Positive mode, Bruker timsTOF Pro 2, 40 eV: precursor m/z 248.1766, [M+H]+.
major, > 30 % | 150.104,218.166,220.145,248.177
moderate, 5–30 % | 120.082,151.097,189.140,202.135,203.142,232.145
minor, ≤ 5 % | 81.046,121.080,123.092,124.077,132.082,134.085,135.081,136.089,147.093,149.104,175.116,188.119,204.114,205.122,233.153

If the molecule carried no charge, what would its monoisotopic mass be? 247.1685
What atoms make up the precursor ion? C14H22N3O+
Which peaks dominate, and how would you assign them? 232.145 C13H18N3O+; 220.145 C12H18N3O+; 218.166 C13H20N3+; 205.122 C11H15N3O+; 202.135 C12H16N3+; 189.140 C12H17N2+; 150.104 C8H12N3+; 134.085 C8H10N2+
What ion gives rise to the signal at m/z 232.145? C13H18N3O+
Annotated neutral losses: C2H4 (ethylene) to 220.145; CH2O (formaldehyde) to 218.166
Write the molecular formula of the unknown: C14H21N3O
Rings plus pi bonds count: 6
Which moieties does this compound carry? aniline nitrogen; piperidine; pyrimidine
Top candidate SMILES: CC(C)c1nccc(N2CCC3(CCO3)CC2)n1
